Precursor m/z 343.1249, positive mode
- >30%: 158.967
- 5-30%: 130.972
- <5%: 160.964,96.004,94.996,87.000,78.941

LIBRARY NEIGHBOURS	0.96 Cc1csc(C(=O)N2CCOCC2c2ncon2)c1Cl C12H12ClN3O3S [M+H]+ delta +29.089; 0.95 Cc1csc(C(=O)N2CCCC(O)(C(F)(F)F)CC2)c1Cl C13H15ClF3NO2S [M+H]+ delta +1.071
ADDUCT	[M+H]+
FORMULA	C16H23ClN2O2S
GROUPS	amide, primary amine, piperidine, thiophene, aryl chloride
SMILES	Cc1csc(C(=O)N2CCC(C3CC(N)CCO3)CC2)c1Cl
INSTRUMENT	Bruker timsTOF Pro 2
COLLISION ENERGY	60 eV
CCS	176.1
